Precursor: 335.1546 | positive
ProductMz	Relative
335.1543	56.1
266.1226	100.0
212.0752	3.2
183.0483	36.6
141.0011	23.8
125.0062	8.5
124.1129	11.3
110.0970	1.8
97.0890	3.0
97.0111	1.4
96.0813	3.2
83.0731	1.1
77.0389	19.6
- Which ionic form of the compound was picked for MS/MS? [M+H]+
- Uncharged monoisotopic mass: 334.1463
- Candidate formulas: C11H17F3N8O (-1.3 ppm), C16H22N4O2S (+2.9 ppm), C10H24F2N4O4S (-3.9 ppm), C21H22N2S (-9.1 ppm); 52 CHNOPSFCl formulas within 10 ppm
- Assigned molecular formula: C16H22N4O2S
- SMILES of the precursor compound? C1CC(Cn2cncn2)N(CCCS(=O)(=O)c2ccccc2)C1
- Common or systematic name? 1-({1-[3-(benzenesulfonyl)propyl]pyrrolidin-2-yl}methyl)-1H-1,2,4-triazole
- Instrument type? Bruker timsTOF Pro 2
- Energy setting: 20/40/60 eV combined
- Collision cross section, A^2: 171.9
